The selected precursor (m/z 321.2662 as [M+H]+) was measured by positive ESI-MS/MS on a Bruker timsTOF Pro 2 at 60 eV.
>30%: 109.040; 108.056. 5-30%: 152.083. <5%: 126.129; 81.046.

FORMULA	C18H32N4O
SMILES	CCC(CC)n1nc(C(=O)NCCN2CCCCC2C)cc1C
